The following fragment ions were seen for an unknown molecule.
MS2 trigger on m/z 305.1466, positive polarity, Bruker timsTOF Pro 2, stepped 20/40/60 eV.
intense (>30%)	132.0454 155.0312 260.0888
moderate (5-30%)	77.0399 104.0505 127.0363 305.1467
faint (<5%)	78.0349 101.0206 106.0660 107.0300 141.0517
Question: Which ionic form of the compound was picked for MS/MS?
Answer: [M+H]+
Question: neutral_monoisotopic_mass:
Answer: 304.1387
Question: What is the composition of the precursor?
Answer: C17H19F2N2O+
Question: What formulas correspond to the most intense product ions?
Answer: 260.0888 C15H12F2NO+, 155.0312 C8H5F2O+, 132.0454 C8H6NO+
Question: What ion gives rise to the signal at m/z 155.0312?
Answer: C8H5F2O+
Question: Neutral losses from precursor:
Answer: C2H7N (dimethylamine or ethylamine) to 260.0888
Question: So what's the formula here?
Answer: C17H18F2N2O
Question: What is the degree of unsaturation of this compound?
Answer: 9
Question: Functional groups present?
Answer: amide, secondary amine, benzene ring, aryl fluoride
Question: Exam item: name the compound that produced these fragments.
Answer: N-{2-[(ethylamino)methyl]phenyl}-2,5-difluoro-4-methylbenzamide
Question: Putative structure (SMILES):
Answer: CCNCc1ccccc1NC(=O)c1cc(F)c(C)cc1F
